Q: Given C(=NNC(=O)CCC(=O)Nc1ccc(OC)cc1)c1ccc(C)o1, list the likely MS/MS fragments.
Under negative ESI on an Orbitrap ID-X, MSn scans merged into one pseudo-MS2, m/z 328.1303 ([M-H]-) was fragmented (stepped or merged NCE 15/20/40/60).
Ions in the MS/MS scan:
mass      Abundance
41.9984   6.5
78.0349   27.8
81.0456   5.3
95.0499   4.3
96.0091   3.8
98.0247   2.2
106.0299  25.0
107.0376  13.9
117.0347  3.1
118.0299  2.5
123.0559  13.3
134.0247  100.0
144.0455  5.1
160.0403  8.8
161.0481  82.4
176.0716  38.0
188.0352  12.8
189.0430  40.2
204.0663  79.2
